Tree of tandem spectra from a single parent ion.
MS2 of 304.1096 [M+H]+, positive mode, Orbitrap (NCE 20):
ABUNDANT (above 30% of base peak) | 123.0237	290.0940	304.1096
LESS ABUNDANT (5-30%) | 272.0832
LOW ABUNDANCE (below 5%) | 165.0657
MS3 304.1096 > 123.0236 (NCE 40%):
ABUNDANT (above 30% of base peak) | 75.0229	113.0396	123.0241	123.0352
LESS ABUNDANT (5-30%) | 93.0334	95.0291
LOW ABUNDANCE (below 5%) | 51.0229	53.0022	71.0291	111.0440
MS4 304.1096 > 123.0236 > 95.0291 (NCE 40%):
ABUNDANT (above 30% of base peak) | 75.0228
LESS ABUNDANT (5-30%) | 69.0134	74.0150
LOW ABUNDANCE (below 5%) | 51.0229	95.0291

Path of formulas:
C15H15FN3O3+ -(C8H11N3O2)-> C7H4FO+ -(CO)-> C6H4F+
1. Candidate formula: C15H14FN3O3
2. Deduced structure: COC(=O)c1n[nH]c2c1CN(C(=O)c1ccccc1F)CC2
